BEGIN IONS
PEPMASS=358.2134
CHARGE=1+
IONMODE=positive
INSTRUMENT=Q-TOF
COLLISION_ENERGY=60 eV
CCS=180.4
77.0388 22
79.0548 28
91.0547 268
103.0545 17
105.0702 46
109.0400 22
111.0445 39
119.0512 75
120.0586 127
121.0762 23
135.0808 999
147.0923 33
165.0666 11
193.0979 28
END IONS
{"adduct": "[M+H]+", "neutral_mass": "357.2052", "precursor_ion": "C20H28N3O3+", "fragments": "135.0808 C9H11O+; 119.0512 C8H7O+; 91.0547 C7H7+", "diagnostic_ions": "91.0547 = benzyl/tropylium, 77.0388 = phenyl", "formula": "C20H27N3O3", "rdbe": "9", "groups": "amide; methoxy; benzene ring; imidazole", "smiles": "COc1ccc(CN(C)C(=O)C2CCCOC2c2nccn2C)cc1C"}
